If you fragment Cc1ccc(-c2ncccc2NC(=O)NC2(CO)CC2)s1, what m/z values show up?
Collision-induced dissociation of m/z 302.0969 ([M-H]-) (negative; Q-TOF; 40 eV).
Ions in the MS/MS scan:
No.	mass/charge	RelativeIntensity	label
1	112.0395	47	C5H6NO2-
2	117.0450	150
3	131.0605	336
4	141.0464	36
5	155.0612	1000
6	174.0261	72	C9H6N2S-
7	175.0296	37
8	189.0488	769	C10H9N2S-
CCS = 184.7
